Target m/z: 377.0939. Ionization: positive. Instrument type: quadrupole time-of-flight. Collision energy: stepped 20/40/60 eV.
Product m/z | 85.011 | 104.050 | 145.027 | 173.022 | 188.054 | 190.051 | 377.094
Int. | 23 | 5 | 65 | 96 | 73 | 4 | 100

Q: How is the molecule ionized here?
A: [M+H]+
Q: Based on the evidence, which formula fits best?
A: C19H15F3N2OS
Q: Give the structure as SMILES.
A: O=C(NCCc1csc(-c2ccccc2)n1)c1ccccc1C(F)(F)F
